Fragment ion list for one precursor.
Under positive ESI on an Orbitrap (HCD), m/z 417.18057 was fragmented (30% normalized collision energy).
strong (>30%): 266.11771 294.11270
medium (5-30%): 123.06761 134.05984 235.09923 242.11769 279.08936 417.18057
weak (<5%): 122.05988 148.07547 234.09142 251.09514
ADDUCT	[M+H]+
NEUTRAL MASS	416.1736
FORMULA	C25H24N2O4
RDBE	15
GROUPS	lactam; methoxy; aniline nitrogen; benzene ring
SMILES	COc1ccc(NC2=CC(c3cccc(OC)c3)N(c3ccc(OC)cc3)C2=O)cc1
